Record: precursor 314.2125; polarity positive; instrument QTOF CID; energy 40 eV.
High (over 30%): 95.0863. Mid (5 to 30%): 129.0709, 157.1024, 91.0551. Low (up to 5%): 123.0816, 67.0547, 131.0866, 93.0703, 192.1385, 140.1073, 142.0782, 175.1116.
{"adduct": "[M+H]+", "formula": "C20H27NO2", "groups": "amide; benzene ring", "smiles": "O=C(NCC1(c2ccccc2)CCOCC1)C1CC2CCC1C2"}
